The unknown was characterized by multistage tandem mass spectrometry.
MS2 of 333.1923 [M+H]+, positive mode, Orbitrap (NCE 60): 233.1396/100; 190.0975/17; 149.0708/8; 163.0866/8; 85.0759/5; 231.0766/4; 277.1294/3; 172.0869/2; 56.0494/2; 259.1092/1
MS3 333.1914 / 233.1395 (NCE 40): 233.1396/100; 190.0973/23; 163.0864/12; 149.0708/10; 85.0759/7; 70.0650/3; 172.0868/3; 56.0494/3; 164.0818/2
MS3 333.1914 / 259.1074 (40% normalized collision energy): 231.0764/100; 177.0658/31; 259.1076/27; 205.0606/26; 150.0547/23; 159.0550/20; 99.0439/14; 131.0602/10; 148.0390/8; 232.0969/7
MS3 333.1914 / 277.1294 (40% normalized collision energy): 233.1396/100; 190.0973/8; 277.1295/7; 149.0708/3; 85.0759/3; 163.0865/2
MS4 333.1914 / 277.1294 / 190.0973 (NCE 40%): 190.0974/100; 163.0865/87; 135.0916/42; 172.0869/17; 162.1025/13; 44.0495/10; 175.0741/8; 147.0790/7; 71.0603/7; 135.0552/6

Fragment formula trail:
C17H25N4O3+, minus C5H8O2 gives C12H17N4O+
C17H25N4O3+, minus C4H8 gives C13H17N4O3+, minus C3H5NO2 gives C10H12N3O+
Based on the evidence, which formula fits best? C17H24N4O3. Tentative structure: CC1CC(=O)c2ncnc(N3CCN(C(=O)OC(C)(C)C)CC3)c21.
